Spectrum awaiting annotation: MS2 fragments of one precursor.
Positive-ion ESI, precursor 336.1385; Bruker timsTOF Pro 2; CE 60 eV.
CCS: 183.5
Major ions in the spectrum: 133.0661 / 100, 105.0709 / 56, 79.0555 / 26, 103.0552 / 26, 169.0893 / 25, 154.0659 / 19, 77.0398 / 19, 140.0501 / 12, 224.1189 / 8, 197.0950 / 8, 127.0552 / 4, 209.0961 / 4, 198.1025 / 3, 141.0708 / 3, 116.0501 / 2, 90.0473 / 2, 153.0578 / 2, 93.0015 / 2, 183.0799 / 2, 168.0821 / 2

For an [M+H]+ ion, the uncharged species has mass 336.1385 - 1.0073 = 335.1312 Da.
59 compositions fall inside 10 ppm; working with C16H21N3O3S (+2.6 ppm; RDBE 8).
Fragment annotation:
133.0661 C9H9O+, loss of C7H13N3O2S
105.0709 C8H9+, loss of C8H13N3O3S
103.0552 C8H7+, loss of C8H15N3O3S
79.0555 C6H7+, loss of C10H15N3O3S
77.0398 C6H5+, loss of C10H17N3O3S; phenyl
Interpreted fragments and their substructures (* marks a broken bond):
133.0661 *C(=O)c1ccc(CC)cc1
105.0709 *c1ccc(CC)cc1
103.0552 *c1ccc(CC)cc1
79.0555 *c1ccc(*)cc1
Result: N-{1-[2-(ethanesulfonyl)ethyl]-1H-pyrazol-3-yl}-4-ethylbenzamide | C16H21N3O3S | CCc1ccc(C(=O)Nc2ccn(CCS(=O)(=O)CC)n2)cc1
